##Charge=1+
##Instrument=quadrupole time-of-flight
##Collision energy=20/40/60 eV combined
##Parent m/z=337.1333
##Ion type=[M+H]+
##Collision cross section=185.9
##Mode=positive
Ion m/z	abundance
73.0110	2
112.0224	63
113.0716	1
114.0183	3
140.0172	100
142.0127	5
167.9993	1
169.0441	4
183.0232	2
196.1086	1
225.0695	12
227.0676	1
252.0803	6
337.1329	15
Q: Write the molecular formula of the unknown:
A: C15H20N4O3S
Q: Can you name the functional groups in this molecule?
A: amide, morpholine, thiazole
Q: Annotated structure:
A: CCc1ncc(C(=O)N2CCOCC2c2nnc(C(C)C)o2)s1
